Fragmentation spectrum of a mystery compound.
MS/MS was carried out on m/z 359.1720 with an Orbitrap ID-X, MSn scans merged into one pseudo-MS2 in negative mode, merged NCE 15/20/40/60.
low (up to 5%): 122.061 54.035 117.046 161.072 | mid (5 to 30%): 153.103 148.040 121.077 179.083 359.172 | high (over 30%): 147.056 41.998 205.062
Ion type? [M-H]-
Which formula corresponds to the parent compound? C18H24N4O4
Structure, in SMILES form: NC(=O)COc1cccc(CNC(=O)N2CCCC2C(=O)NC2CC2)c1
